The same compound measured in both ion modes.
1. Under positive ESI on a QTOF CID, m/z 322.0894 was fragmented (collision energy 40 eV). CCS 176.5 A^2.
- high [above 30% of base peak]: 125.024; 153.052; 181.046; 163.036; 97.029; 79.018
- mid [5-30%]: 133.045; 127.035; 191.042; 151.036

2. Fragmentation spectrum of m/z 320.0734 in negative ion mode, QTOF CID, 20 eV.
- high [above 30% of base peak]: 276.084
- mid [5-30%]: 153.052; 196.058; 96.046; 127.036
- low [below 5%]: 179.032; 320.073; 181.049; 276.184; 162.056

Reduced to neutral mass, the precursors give 321.0821 from 322.0894 as [M+H]+; 321.0807 from 320.0734 as [M-H]-.
- Elemental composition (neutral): C16H13F2NO4
- Assigned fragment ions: from the [M+H]+ precursor, 181.046 C10H7F2O+; 163.036 C10H5F2+; 153.052 C9H7F2+; 125.024 C6H5O3+; 97.029 C5H5O2+
- Which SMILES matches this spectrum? O=C(O)c1ccc(CNC(=O)C2CC2c2ccc(F)c(F)c2)o1
